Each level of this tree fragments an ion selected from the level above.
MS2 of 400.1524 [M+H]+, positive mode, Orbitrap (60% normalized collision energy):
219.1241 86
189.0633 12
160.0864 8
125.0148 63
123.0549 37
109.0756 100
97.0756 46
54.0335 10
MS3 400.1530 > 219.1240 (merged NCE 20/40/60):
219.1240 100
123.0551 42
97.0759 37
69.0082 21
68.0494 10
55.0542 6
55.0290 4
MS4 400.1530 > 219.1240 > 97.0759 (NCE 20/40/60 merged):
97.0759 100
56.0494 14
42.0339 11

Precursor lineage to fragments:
C20H23ClN5O2+ -(C9H8ClNO)-> C11H15N4O+ -(C6H6N2O)-> C5H9N2+
Formula: C20H22ClN5O2
Smiles: Cc1cc(C)n(-c2nc(C)c(C)c(=O)n2CC(=O)NCc2ccccc2Cl)n1
